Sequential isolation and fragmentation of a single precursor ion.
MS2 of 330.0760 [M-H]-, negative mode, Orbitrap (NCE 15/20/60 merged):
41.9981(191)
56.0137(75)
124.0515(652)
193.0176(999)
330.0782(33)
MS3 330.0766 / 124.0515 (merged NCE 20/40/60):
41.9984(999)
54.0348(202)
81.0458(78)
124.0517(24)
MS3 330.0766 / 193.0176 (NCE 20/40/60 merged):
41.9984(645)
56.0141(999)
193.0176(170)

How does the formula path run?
C15H13ClN5O2-, minus C10H7ClN2O gives C5H6N3O-
C15H13ClN5O2-, minus C6H7N3O gives C9H6ClN2O-
1. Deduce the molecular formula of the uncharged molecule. C15H14ClN5O2
2. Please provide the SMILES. Cn1nccc1C(=O)NCCc1nc(-c2cccc(Cl)c2)no1
